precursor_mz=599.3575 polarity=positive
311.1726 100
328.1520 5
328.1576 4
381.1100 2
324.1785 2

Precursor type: [2M+Na]+. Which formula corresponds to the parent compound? C17H24N2O2. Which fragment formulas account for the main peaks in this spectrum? 311.1726 C17H24N2NaO2+. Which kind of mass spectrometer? Bruker timsTOF Pro 2. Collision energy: 20 eV. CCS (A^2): 247.3.
